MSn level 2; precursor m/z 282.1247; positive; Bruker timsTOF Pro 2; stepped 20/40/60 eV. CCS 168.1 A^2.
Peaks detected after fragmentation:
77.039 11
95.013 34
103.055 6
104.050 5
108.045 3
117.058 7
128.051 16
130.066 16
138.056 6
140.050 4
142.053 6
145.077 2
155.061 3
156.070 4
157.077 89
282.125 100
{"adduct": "[M+H]+", "neutral_mass": "281.1164", "precursor_ion": "C16H16N3O2+", "fragments": "138.056 C7H8NO2+, 130.066 C9H8N+, 128.051 C9H6N+, 117.058 C8H7N+, 77.039 C6H5+", "diagnostic_ions": "77.039 = phenyl", "formula": "C16H15N3O2", "rdbe": "11", "groups": "amide, phenol, benzene ring, imidazole", "smiles": "Cc1cccc2[nH]c(CNC(=O)c3cccc(O)c3)nc12"}
